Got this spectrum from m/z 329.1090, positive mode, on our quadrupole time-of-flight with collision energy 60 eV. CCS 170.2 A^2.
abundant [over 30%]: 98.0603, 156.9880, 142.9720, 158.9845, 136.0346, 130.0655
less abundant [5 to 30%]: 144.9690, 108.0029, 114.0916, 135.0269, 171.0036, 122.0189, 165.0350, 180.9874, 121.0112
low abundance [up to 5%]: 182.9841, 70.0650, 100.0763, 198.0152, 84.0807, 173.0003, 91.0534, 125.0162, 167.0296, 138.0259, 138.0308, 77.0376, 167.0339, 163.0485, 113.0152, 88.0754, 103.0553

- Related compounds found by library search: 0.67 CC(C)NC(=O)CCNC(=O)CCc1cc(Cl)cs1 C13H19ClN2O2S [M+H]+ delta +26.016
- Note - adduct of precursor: [M+H]+
- Identify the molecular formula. C15H21ClN2O2S
- Product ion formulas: 171.0036 C8H8ClS+; 156.9880 C7H6ClS+; 142.9720 C6H4ClS+; 136.0346 C8H8S+; 135.0269 C8H7S+; 114.0916 C6H12NO+; 108.0029 C6H4S+; 98.0603 C5H8NO+
- Substructures: amide, tertiary amine, thioether, benzene ring, morpholine, aryl chloride
- Inferred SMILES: O=C(CCSc1ccccc1Cl)NCCN1CCOCC1
